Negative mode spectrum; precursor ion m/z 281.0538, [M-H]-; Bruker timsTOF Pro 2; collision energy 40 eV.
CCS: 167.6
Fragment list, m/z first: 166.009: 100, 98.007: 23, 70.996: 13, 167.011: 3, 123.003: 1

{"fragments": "166.009 C6H4N3OS-, 98.007 C4H4NS-", "formula": "C11H14N4OS2", "rdbe": "7", "smiles": "Cc1ncsc1C(=O)Nc1nnc(CC(C)C)s1"}
